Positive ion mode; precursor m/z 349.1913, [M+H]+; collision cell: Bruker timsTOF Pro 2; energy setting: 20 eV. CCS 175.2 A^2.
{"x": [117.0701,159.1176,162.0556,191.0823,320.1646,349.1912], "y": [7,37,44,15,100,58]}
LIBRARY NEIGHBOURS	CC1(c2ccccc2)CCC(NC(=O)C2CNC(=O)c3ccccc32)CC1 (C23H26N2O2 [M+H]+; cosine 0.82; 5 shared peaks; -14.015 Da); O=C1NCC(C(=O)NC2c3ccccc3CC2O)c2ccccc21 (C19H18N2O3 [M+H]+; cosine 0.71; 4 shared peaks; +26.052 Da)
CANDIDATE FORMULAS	C22H24N2O2 (+0.7 ppm), C14H25F5N2O2 (+1.2 ppm), C16H26F2N2O4 (-5.9 ppm), C11H24N8O5 (-8.5 ppm); 41 CHNOPSFCl formulas within 10 ppm
FORMULA	C22H24N2O2
FRAGMENTS	320.1646 C21H22NO2+, 191.0823 C10H11N2O2+, 162.0556 C9H8NO2+, 159.1176 C12H15+, 117.0701 C9H9+
RDBE	12
NAME	N-[(1-methyl-1,2,3,4-tetrahydronaphthalen-1-yl)methyl]-1-oxo-1,2,3,4-tetrahydroisoquinoline-4-carboxamide
SMILES	N(CC1(C)CCCc2ccccc21)C(=O)C1CNC(=O)c2ccccc21
